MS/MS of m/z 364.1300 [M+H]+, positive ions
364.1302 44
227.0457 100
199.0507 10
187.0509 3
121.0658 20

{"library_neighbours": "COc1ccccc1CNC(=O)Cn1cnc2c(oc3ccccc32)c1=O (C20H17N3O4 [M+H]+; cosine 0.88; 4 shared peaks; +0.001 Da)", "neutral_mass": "363.1219", "candidate_formulas": "C20H17N3O4 (+2.3 ppm), C18H19F2N3OS (+2.8 ppm), C10H23F2N5O3S2 (+4.6 ppm), C10H21N9O2S2 (-8.9 ppm), C16H19FN5O2P (-9.1 ppm); 95 CHNOPSFCl formulas within 10 ppm", "formula": "C20H17N3O4", "smiles": "COc1cccc(CNC(=O)Cn2cnc3c(oc4ccccc43)c2=O)c1", "instrument": "Bruker timsTOF Pro 2", "collision_energy": "20 eV", "ccs": "191.3"}
